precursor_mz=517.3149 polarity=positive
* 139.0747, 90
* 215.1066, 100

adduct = [M+H]+
candidate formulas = C30H44O7 (-2.1 ppm), C27H44F3N2O2P (-3.2 ppm), C29H45ClN4S (+4.4 ppm); 80 CHNOPSFCl formulas within 5 ppm
formula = C30H44O7
fragments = 215.1066 C14H15O2+, 139.0747 C8H11O2+
np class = Terpenoids > Triterpenoids
groups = carboxylic acid; ketone; alcohol; steroid-type tetracycle
name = Ganoderic acid B
smiles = CC(CC(=O)CC(C)C1CC(=O)C2(C)C3=C(C(=O)CC12C)C1(C)CCC(O)C(C)(C)C1CC3O)C(=O)O
main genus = Ganoderma
instrument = Orbitrap ID-X
collision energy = NCE 60
